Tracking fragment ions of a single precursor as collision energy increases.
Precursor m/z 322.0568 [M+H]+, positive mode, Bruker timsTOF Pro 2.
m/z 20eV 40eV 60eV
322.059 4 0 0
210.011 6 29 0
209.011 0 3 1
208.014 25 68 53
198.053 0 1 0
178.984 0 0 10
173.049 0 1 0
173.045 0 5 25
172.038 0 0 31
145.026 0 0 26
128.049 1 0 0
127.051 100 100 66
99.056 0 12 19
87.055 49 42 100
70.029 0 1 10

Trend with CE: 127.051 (C5H7N2O2+) dominant early, 87.055 (C3H7N2O+) dominant late.
Fragments: 172.038 C8H5F3N+; 145.026 C7H4F3+; 127.051 C5H7N2O2+; 99.056 C4H7N2O+; 87.055 C3H7N2O+
Formula: C12H11ClF3N3O2
Smiles: O=C(CNc1ccc(Cl)c(C(F)(F)F)c1)N1CCNC1=O
